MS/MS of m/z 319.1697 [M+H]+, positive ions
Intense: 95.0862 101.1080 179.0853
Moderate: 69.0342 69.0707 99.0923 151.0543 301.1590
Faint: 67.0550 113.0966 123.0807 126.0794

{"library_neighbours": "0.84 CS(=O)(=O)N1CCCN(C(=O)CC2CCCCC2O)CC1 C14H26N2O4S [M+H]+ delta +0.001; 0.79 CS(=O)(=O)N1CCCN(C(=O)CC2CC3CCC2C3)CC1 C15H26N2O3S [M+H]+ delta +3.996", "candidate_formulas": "C17H25F3S (-1.5 ppm), C11H25ClF2N4O2 (-3.1 ppm), C14H26N2O4S (+3.4 ppm); 33 CHNOPSFCl formulas within 10 ppm", "formula": "C14H26N2O4S", "smiles": "C1CCN(C(=O)C2CCOC2C(C)C)CCN1S(C)(=O)=O", "name": "1-methanesulfonyl-4-[2-(propan-2-yl)oxolane-3-carbonyl]-1,4-diazepane", "instrument": "Bruker timsTOF Pro 2", "collision_energy": "40 eV"}
